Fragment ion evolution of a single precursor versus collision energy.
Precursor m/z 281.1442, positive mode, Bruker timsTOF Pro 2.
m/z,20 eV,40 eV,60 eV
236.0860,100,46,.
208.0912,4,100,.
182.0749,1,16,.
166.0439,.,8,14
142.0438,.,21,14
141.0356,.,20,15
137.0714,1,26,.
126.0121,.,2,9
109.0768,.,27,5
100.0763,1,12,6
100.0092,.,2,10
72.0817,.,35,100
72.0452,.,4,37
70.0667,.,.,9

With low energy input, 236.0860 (C11H14N3OS+) is the prominent product ion; with high energy input, 72.0817 (C4H10N+) is.
{"adduct": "[M+H]+", "formula": "C13H20N4OS", "smiles": "CC(Sc1nnc(C2CC2)n1C1CC1)C(=O)N(C)C"}
